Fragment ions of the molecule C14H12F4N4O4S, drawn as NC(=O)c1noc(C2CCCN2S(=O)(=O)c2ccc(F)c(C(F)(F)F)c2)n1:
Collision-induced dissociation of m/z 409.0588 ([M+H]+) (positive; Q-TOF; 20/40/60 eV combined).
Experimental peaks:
pk 298.034 7
pk 296.037 100 [C11H10F4NO2S+]
pk 228.976 2
pk 226.979 42 [C7H3F4O2S+]
pk 191.023 26 [C4H7N4O3S+]
pk 163.017 80
Collision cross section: 184.9
